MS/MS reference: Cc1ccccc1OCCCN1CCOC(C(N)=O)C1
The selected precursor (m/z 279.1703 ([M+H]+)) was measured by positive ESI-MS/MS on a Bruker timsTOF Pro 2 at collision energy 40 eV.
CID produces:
abundant [above 30% of base peak]: m/z 83.0501 [C5H7O+]; 116.1078 [C6H14NO+]; 121.0659 [C8H9O+]
less abundant [5-30%]: m/z 77.0395 [C6H5+]; 91.0547 [C7H7+]; 93.0707 [C7H9+]; 159.1135 [C7H15N2O2+]
low abundance [below 5%]: m/z 85.0658 [C5H9O+]; 87.0560 [C3H7N2O+]; 98.0971 [C6H12N+]; 142.0867 [C7H12NO2+]
CCS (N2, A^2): 184.8
